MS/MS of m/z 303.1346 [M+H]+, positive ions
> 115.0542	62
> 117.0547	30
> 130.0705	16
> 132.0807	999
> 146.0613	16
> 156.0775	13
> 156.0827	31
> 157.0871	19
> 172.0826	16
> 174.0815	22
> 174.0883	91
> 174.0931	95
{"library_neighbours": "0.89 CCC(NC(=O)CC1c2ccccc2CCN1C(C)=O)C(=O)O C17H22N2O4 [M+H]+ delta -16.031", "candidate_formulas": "C10H24Cl2N4O2 (-1.0 ppm), C16H18N2O4 (+2.2 ppm), C19H17F3 (-3.0 ppm), C10H19N6O3P (+5.6 ppm), C10H23ClN2O6 (+9.5 ppm); 40 CHNOPSFCl formulas within 10 ppm", "formula": "C16H18N2O4", "fragments": "174.0931 C11H12NO+, 132.0807 C9H10N+, 115.0542 C9H7+", "smiles": "CC(=O)N1CCC(NC(=O)C2(C(=O)O)CC2)c2ccccc21", "instrument": "Bruker timsTOF Pro 2", "collision_energy": "40 eV", "ccs": "166.2"}
